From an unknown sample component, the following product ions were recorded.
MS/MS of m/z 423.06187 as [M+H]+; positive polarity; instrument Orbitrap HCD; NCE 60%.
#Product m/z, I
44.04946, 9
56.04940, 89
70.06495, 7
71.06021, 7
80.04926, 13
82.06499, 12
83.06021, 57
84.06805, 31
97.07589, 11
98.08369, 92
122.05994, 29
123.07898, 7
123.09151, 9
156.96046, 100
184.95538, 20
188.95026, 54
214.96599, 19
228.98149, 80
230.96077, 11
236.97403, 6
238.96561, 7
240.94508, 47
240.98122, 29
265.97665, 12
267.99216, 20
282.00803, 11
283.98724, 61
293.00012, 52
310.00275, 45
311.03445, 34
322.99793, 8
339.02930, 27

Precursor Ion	C18H17Cl2N4O4+
Formula	C18H16Cl2N4O4
Rdbe	12
Groups	amide, tertiary amine, benzene ring, piperazine, aryl chloride
Smiles	Cc1nonc1CN1CCN(C(=O)c2cc(=O)c3cc(Cl)cc(Cl)c3o2)CC1
